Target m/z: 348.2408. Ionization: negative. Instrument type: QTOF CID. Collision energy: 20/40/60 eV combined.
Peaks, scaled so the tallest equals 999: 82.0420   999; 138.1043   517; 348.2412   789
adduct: [M-H]-
precursor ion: C18H30N5O2-
formula: C18H31N5O2
groups: tertiary amine, urea, piperidine, pyrazole
smiles: CC(C)(C)n1nccc1NC(=O)NC1CCN(CC2CCOC2)CC1
